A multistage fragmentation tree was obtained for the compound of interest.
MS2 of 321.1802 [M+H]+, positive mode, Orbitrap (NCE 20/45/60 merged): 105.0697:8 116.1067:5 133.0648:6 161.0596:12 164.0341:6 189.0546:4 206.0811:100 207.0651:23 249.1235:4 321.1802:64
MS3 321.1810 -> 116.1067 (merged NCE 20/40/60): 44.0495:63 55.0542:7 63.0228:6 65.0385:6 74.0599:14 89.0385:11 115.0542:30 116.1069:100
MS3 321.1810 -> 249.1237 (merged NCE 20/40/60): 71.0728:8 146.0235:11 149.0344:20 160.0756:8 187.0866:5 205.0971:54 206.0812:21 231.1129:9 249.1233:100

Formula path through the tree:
C17H25N2O4+ -(C11H11NO3)-> C6H14NO+
C17H25N2O4+ -(C4H8O)-> C13H17N2O3+
Question: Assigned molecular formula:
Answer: C17H24N2O4
Question: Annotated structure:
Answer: CC1CCOCCN1C(=O)c1coc2c1C(=O)NCC(C)(C)C2
